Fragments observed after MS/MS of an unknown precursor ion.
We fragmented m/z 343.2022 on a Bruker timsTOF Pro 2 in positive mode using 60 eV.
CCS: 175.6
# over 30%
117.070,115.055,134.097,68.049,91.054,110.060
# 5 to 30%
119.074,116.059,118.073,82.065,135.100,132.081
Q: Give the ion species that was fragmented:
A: [M+H]+
Q: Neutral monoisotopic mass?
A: 342.1943
Q: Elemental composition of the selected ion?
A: C20H27N2O3+
Q: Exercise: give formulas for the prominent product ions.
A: 134.097 C9H12N+, 119.074 C8H9N+, 117.070 C9H9+, 115.055 C9H7+, 110.060 C6H8NO+, 91.054 C7H7+, 82.065 C5H8N+, 68.049 C4H6N+
Q: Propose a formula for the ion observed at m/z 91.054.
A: C7H7+
Q: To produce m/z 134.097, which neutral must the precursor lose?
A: C11H15NO3
Q: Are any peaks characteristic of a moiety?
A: 91.054 = benzyl/tropylium
Q: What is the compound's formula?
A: C20H26N2O3
Q: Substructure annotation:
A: amide; benzene ring; morpholine
Q: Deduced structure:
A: Cc1noc(C)c1CCC(=O)N1C(C)COC(c2ccccc2)C1C
